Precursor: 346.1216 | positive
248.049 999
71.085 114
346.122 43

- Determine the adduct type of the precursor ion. [M+H]+
- Formula: C17H19N3O3S
- Best-matching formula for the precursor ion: C17H20N3O3S+
- Peak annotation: 248.049 C11H10N3O2S+, 71.085 C5H11+
- SMILES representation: CCC(CC)C(=O)Nc1nc(-c2ccc3c(c2)NC(=O)CO3)cs1
- MS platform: Orbitrap ID-X
- Which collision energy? NCE 30%
